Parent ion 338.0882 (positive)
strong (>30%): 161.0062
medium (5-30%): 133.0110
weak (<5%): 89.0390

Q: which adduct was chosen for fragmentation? [M+H]+. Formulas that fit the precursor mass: C16H19NO3S2 (+0.9 ppm), C15H15NO8 (+3.4 ppm), C12H20Cl2F3NO2 (-4.1 ppm), C12H19NO8S (-6.6 ppm), C11H17FN3O6P (-8.8 ppm); 80 CHNOPSFCl formulas within 10 ppm. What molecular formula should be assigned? C16H19NO3S2. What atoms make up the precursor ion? C16H20NO3S2+. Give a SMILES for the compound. CS(=O)(=O)C1CCCN(C(=O)c2cc3ccccc3s2)CC1. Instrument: Bruker timsTOF Pro 2. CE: 40 eV. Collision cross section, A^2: 174.0.
